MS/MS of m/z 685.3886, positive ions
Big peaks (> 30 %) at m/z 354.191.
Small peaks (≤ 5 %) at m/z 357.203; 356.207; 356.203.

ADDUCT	[2M+Na]+
FORMULA	C17H25N5O2
INSTRUMENT	Bruker timsTOF Pro 2
COLLISION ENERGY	20 eV
CCS	260.3
